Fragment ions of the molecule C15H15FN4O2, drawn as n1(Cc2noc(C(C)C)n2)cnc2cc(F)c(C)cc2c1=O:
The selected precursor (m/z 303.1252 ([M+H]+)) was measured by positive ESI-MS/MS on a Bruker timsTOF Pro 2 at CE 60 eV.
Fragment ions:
{"data": [[122.0404,38],[134.0407,45],[151.0432,59],[161.0516,41,"C9H6FN2+"],[162.0358,55,"C9H5FNO+"],[164.0509,78],[177.0468,75,"C9H6FN2O+"],[179.0623,100,"C9H8FN2O+"]]}
Ion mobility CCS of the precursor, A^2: 172.4
